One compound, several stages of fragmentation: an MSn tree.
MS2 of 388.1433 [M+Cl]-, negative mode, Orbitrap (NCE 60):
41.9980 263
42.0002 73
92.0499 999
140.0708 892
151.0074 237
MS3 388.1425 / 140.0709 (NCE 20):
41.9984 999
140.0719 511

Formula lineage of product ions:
C20H23ClN3O3-, minus C13H13ClN2O gives C7H10NO2-
1. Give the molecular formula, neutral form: C20H23N3O3
2. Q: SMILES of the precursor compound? O=C(Nc1ccccc1)NC1CCCC(OC(=O)Nc2ccccc2)C1
